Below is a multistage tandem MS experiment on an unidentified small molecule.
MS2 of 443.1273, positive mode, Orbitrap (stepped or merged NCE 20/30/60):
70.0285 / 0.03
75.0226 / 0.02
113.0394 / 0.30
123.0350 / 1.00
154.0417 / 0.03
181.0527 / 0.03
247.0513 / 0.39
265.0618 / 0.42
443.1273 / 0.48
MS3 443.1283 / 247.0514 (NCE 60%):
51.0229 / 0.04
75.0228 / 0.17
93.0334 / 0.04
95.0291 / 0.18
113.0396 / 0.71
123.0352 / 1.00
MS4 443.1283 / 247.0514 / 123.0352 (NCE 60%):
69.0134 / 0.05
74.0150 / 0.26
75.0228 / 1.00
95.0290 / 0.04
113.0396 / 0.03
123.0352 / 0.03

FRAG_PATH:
C22H21ClFN4O3+, minus C10H13ClN2 gives C12H8FN2O3+
State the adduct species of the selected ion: [M+H]+. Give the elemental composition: C22H20ClFN4O3. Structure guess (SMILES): COc1cc(=O)n(-c2ccc(F)cc2)nc1C(=O)N1CCN(c2cccc(Cl)c2)CC1.
